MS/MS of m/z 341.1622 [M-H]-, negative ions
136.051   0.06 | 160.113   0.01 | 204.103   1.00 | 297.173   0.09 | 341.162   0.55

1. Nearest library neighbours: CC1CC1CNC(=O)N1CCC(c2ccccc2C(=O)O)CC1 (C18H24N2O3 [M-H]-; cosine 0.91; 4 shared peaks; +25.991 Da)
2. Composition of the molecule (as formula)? C18H22N4O3
3. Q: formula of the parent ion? C18H21N4O3-
4. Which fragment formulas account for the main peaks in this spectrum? 297.173 C17H21N4O-; 204.103 C12H14NO2-; 136.051 C6H6N3O-
5. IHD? 10
6. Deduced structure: Cn1cc(CNC(=O)N2CCC(c3ccccc3C(=O)O)CC2)cn1
7. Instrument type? Bruker timsTOF Pro 2
8. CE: 20 eV
9. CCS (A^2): 178.9
